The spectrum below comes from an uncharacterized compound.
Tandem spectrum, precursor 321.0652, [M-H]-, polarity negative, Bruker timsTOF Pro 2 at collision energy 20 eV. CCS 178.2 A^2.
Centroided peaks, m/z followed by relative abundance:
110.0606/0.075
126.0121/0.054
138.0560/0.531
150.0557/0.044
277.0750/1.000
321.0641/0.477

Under [M-H]-, neutral M equals 321.0652 + 1.0073 = 322.0725 Da.
Formula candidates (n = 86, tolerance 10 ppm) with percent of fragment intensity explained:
C10H12F2N4O6 0.0 ppm, 100%
C15H15ClN2O4 +1.4 ppm, 100%
C14H15N2O5P +1.9 ppm, 100%
Same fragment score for C15H15ClN2O4 and C10H12F2N4O6; reported formula C15H15ClN2O4 (error +1.4 ppm, RDBE 9).
Breaking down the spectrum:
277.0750 C14H14ClN2O2-, loss of carbon dioxide (CO2)
150.0557 C8H8NO2-, loss of C7H6ClNO2
138.0560 C7H8NO2-, loss of C8H6ClNO2
126.0121 C6H5ClN-, loss of C9H9NO4
110.0606 C6H8NO-, loss of C9H6ClNO3
Annotated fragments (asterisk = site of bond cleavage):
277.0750 *C1(C(=O)NC2CCN(c3ccccc3Cl)C2=O)CC1
126.0121 *N(*)c1ccccc1Cl
This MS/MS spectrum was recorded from O=C1C(NC(=O)C2(C(=O)O)CC2)CCN1c1ccccc1Cl, which has the formula C15H15ClN2O4.
Be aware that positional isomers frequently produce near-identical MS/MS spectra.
